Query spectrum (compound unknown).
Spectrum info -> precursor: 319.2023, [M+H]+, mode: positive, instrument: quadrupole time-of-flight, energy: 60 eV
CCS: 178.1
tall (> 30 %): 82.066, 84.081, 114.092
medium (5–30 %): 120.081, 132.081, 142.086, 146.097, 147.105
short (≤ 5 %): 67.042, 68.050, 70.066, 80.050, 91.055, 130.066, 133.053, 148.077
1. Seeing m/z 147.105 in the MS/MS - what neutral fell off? C8H14NO3
2. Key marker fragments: 70.066 = pyrrolinium (proline/pyrrolidine immonium)
3. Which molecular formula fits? C18H26N2O3
4. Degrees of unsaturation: 7
5. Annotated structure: c1cc(C)c(NC(=O)CN2CCCC2C(=O)OC)c(C(C)C)c1
6. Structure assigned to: methyl 1-({[2-methyl-6-(propan-2-yl)phenyl]carbamoyl}methyl)pyrrolidine-2-carboxylate
